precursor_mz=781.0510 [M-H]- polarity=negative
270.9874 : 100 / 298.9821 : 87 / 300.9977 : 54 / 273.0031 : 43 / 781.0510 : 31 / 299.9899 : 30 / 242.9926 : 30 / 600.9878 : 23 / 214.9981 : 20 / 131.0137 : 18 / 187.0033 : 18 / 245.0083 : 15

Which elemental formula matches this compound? C34H22O22
So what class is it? Hydrolyzable tannins
What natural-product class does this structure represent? Shikimates and Phenylpropanoids / Phenolic acids (C6-C1) / Gallotannins
Resolved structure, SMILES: O=C1OCC2OC(O)C(O)C(O)C2OC(=O)c2cc(O)c(O)c(O)c2-c2c(O)c(O)c3oc(=O)c4c(c(O)c(O)c5oc(=O)c2c3c54)-c2c1cc(O)c(O)c2O
Annotated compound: Punicalin
Known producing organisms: Punica granatum, Terminalia catappa, Terminalia chebula and others
MS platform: Orbitrap ID-X, MSn scans merged into one pseudo-MS2
CE: NCE 20/40/45/60 merged
